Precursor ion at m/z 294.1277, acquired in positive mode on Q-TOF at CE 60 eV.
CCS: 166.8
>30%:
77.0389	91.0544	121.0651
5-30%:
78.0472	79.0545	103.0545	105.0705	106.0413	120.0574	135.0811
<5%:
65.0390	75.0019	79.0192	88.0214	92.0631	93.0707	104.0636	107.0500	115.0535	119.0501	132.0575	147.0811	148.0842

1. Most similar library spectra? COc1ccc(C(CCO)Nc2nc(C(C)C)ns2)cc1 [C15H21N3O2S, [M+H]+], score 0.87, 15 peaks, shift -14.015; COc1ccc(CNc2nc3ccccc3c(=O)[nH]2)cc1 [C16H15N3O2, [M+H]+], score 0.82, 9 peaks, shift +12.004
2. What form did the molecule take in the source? [M+H]+
3. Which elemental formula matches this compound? C14H19N3O2S
4. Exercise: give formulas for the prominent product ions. 121.0651 C8H9O+; 105.0705 C8H9+; 103.0545 C8H7+; 91.0544 C7H7+; 77.0389 C6H5+
5. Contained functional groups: alcohol; methoxy; benzene ring
6. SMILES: CCc1nsc(NC(CCO)c2ccc(OC)cc2)n1
